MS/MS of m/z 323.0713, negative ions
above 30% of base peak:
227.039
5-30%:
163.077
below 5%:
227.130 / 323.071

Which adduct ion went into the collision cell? [M-H]-. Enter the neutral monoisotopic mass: 324.0780. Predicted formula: C14H16N2O5S. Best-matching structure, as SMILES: Cc1oncc1NS(=O)(=O)c1cc(C(=O)O)ccc1C(C)C. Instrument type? Bruker timsTOF Pro 2. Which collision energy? 20 eV. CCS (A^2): 170.1.
